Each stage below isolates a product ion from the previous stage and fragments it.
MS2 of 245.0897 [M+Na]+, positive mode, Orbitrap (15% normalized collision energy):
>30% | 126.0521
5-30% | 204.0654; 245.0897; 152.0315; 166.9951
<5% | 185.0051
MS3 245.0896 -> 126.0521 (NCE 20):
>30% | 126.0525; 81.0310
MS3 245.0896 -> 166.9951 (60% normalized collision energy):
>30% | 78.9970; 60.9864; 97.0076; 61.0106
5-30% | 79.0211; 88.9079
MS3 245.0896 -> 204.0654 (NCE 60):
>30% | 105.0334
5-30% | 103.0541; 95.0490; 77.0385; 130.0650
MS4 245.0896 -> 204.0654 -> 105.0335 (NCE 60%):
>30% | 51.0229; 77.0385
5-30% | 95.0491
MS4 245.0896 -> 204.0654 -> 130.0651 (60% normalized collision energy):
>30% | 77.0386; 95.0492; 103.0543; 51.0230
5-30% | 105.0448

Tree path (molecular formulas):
C11H14N2NaO3+ -(C7H5NO)-> C4H9NNaO2+
C11H14N2NaO3+ -(H4NNa)-> C11H10NO3+ -(C4H5NO2)-> C7H5O+
Neutral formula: C11H14N2O3
Canonical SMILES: CC(C)(NC(=O)Nc1ccccc1)C(=O)O
